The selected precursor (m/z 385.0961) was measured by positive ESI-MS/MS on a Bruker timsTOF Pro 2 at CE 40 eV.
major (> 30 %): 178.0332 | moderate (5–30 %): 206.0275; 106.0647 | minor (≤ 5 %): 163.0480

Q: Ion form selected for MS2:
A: [M+H]+
Q: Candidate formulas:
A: C18H16N4O4S (-1.0 ppm), C19H17N2O5P (+3.4 ppm), C20H18Cl2N4 (-5.3 ppm), C14H17F4N2O4P (+6.8 ppm), C12H24ClF2O7P (-7.3 ppm); 182 CHNOPSFCl formulas within 10 ppm
Q: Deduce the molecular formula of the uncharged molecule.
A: C18H16N4O4S
Q: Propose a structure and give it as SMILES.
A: c1(NC(=O)COC(=O)c2ccn3ccnc3c2)sc2c(c1C(N)=O)CCC2
